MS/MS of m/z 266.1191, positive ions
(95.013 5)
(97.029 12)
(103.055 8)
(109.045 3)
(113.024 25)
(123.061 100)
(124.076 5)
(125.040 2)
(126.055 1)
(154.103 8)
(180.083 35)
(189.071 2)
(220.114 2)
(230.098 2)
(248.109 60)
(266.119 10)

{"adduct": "[M+H]+", "neutral_mass": "265.1114", "candidate_formulas": "C14H16FNO3 (+1.5 ppm), C12H18F3NS (+2.3 ppm), C9H20ClN5S (-3.7 ppm), C9H16F5NO2 (+6.4 ppm); 17 CHNOPSFCl formulas within 10 ppm", "formula": "C14H16FNO3", "smiles": "C(CN(C)C(=O)C1(C(=O)O)CC1)c1ccc(F)cc1", "instrument": "Bruker timsTOF Pro 2", "collision_energy": "20 eV", "ccs": "154.3"}
